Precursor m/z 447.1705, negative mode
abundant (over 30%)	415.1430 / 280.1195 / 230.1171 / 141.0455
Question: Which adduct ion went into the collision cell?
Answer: [M-H]-
Question: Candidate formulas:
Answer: C24H25ClN6O (-0.1 ppm), C23H25N6O2P (+0.3 ppm), C13H30ClFN8O4S (-1.2 ppm), C22H29FN4OS2 (+2.4 ppm), C22H30ClN4O2P (-3.8 ppm); 105 CHNOPSFCl formulas within 5 ppm
Question: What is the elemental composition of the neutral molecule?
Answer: C24H25ClN6O
Question: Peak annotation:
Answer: 415.1430 C23H20ClN6-; 280.1195 C15H14N5O-
Question: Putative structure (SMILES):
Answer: COc1cc(N2CCC(N)CC2)ccc1Nc1ncc(Cl)c(-c2c[nH]c3ccccc23)n1
Question: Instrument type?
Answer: Orbitrap ID-X
Question: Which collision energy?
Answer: 60% (normalized)
